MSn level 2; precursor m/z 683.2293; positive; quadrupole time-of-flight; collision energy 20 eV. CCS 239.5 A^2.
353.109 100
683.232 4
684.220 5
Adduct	[2M+Na]+
Neutral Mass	330.1191
Formula	C15H17F3N2O3
Rdbe	7
